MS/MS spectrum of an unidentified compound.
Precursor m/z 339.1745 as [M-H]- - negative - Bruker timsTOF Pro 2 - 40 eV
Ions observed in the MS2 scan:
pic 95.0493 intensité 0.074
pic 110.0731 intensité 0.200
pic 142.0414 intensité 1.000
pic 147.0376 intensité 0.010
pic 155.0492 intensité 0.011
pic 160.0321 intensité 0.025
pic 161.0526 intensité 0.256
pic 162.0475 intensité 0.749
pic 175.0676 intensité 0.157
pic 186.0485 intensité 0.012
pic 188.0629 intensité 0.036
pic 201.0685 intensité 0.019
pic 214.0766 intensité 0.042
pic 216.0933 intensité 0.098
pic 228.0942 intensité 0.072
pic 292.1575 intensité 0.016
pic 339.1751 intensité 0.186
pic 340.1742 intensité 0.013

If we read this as [M-H]-, the neutral should be 339.1745 + 1.0073 = 340.1818 Da.
Filtering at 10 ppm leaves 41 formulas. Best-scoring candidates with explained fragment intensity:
C17H28N2O3S -0.8 ppm, 95%
C18H21FN6 +1.8 ppm, 97%
C13H24N8OS +7.0 ppm, 97%
Coverage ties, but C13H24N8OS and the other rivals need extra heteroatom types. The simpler C18H21FN6 is right (+1.8 ppm; RDBE 11).
Consistent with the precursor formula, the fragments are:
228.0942 C13H11FN3-, loss of C5H9N3
216.0933 C12H11FN3-, loss of C6H9N3
188.0629 C10H7FN3-, loss of C8H13N3
175.0676 C10H8FN2-, loss of C8H12N4
162.0475 C8H5FN3-, loss of C10H15N3
161.0526 C9H6FN2-, loss of C9H14N4
142.0414 C8H4N3-, loss of C10H16FN3
110.0731 C5H8N3-, loss of C13H12FN3
95.0493 C4H5N3-, loss of C14H15FN3
Bond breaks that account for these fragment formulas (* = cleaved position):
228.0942 *CCCC(C*)Nc1ncnc2c(F)cccc12
162.0475 *Nc1ncnc2c(F)cccc12
142.0414 *Nc1ncnc2c(*)cccc12
110.0731 *N(*)c1cc(C)nn1C
ID: Cc1cc(N2CCCC(Nc3ncnc4c(F)cccc34)C2)n(C)n1  FORMULA: C18H21FN6
Stereochemistry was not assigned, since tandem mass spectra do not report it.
